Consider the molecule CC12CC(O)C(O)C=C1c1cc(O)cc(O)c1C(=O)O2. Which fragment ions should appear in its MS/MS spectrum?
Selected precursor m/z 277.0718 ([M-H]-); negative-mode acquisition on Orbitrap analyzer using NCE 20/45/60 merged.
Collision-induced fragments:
# STRONG
277.070 [C14H13O6-]
# MEDIUM
173.060 [C11H9O2-] 197.060 [C13H9O2-] 233.081 [C13H13O4-]
# WEAK
41.003 [C2HO-] 129.071 [C10H9-] 131.050 [C9H7O-] 145.066 [C10H9O-] 172.053 [C11H8O2-] 175.076 [C11H11O2-] 187.076 [C12H11O2-] 215.070 [C13H11O3-] 245.045 [C13H9O5-]
